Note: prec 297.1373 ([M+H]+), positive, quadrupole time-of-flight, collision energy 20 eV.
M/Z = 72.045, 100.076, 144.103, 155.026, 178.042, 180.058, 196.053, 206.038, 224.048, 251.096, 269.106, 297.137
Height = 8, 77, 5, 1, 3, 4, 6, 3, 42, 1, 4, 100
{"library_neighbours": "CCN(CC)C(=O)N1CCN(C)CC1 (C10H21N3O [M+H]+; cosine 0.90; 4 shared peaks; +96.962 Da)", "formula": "C15H21ClN2O2", "smiles": "CCN(CC)C(=O)N1CCOC(c2cccc(Cl)c2)C1"}
